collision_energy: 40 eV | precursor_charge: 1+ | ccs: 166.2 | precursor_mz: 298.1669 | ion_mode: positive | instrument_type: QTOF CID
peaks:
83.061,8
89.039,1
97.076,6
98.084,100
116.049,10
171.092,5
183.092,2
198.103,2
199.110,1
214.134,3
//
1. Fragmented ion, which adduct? [M+H]+
2. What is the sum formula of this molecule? C16H19N5O
3. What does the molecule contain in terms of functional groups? tertiary amine; nitrile; benzene ring; piperazine
4. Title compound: 2-{[4-methyl-3-(3-methyl-1,2,4-oxadiazol-5-yl)piperazin-1-yl]methyl}benzonitrile
5. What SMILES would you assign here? Cc1noc(C2CN(Cc3ccccc3C#N)CCN2C)n1
